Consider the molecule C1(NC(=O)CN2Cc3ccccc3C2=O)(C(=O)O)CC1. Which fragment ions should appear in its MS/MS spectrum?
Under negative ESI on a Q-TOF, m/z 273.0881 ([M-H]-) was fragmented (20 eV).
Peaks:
+++ (above 30% of base peak): 273.0890	229.0986	146.0614	100.0406
++ (5-30%): 144.0454	132.0441
+ (below 5%): 172.0399	98.0601
CCS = 168.0
